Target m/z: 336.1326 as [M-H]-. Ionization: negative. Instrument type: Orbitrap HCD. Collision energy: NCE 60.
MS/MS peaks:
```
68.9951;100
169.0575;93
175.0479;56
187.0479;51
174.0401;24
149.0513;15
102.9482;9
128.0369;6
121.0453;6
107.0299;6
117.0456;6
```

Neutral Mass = 337.1402
Precursor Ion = C17H17F3N3O-
Fragments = 187.0479 C8H6F3N2-, 175.0479 C7H6F3N2-, 174.0401 C7H5F3N2-, 169.0575 C8H7F2N2-, 68.9951 CF3-
Formula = C17H18F3N3O
Rdbe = 9
Groups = amide, benzene ring, pyrazole, trifluoromethyl
Smiles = CC(NC(=O)Cn1nc(C(F)(F)F)cc1C1CC1)c1ccccc1
